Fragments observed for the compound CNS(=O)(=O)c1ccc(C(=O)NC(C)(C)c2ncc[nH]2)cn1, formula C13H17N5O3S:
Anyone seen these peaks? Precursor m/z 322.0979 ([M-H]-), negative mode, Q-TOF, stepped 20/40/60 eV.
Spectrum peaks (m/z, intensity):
107.061 51 C6H7N2-
107.066 23
150.067 21 C7H8N3O-
171.023 106 C6H7N2O2S-
214.029 999 C7H8N3O3S-
CCS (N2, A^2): 177.9
